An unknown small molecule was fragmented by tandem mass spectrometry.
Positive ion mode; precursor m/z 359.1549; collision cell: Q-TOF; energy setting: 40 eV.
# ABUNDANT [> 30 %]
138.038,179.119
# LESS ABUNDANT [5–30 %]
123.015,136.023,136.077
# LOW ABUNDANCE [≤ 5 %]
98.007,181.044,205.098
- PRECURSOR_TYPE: [M+H]+
- So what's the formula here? C18H22N4O2S
- Structure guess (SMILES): O=C(NC(c1nccs1)C1CC1)N1CCN(c2ccccc2O)CC1
